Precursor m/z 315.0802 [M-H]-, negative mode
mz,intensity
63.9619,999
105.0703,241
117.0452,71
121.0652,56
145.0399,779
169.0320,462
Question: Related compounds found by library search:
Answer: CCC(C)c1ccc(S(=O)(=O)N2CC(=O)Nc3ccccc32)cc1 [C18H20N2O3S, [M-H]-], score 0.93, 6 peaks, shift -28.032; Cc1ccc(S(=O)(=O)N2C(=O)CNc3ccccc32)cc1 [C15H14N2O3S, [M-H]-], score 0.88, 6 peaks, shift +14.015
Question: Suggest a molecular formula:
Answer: C16H16N2O3S
Question: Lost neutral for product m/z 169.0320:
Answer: C8H6N2O
Question: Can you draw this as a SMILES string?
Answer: Cc1ccc(S(=O)(=O)N2CC(=O)Nc3ccccc32)cc1C
Question: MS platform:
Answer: Orbitrap ID-X
Question: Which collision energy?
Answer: 60% (normalized)
